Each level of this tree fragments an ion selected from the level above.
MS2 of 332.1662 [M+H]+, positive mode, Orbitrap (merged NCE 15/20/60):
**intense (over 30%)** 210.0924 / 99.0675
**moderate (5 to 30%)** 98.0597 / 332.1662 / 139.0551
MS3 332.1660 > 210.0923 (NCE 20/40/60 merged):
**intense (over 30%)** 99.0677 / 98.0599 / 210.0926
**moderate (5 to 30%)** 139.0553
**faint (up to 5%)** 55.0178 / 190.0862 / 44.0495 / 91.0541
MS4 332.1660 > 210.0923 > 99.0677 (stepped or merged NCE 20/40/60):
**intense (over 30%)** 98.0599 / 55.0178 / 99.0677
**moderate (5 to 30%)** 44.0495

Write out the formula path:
C19H23FNO3+ -(C8H10O)-> C11H13FNO2+ -(C6H4FO)-> C5H9NO+
Determine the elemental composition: C19H22FNO3. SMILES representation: Cc1cc(C)cc(OCCNC(=O)C(C)Oc2ccccc2F)c1.
